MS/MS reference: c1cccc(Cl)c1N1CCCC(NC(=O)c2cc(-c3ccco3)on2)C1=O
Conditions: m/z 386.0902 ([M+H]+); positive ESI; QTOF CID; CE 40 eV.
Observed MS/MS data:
mz,intensity,formula
138.0113,7,C7H5ClN+
140.0270,10,C7H7ClN+
162.0199,5,C8H4NO3+
180.0579,100,C10H11ClN+
187.0511,3,C10H7N2O2+
208.0530,4,C11H11ClNO+
251.0583,2,C12H12ClN2O2+
CCS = 190.3
